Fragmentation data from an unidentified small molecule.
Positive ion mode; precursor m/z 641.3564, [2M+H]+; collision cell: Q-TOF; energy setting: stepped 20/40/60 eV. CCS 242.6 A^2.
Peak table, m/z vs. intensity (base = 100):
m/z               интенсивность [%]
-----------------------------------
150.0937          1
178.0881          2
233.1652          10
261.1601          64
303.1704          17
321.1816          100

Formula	C17H24N2O4
Groups	carboxylic acid, amide, piperidine
Smiles	CC1(C)CCc2onc(C(=O)N3CCCCC3CC(=O)O)c2C1
